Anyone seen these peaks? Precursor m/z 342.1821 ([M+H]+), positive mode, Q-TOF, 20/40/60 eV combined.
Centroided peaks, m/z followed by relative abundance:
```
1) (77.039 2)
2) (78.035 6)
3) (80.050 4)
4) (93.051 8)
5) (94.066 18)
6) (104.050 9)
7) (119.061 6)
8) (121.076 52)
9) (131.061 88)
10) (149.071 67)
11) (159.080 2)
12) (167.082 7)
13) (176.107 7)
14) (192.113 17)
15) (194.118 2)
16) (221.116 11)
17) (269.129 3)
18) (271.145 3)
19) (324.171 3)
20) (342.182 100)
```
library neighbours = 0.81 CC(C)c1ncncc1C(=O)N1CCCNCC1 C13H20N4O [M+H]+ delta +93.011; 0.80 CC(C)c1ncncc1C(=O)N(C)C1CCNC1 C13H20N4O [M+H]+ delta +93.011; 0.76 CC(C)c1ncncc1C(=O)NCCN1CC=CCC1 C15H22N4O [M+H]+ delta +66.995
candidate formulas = C19H23N3O3 (+2.6 ppm), C13H25F2N3O5 (-4.1 ppm), C10H28N7O2PS (-4.3 ppm), C17H20FN7 (-4.7 ppm); 41 CHNOPSFCl formulas within 10 ppm
formula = C19H23N3O3
precursor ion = C19H24N3O3+
fragments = 149.071 C8H9N2O+; 131.061 C8H7N2+; 121.076 C7H9N2+
smiles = CCNc1cccnc1C(=O)N1CCOC(c2cccc(OC)c2)C1
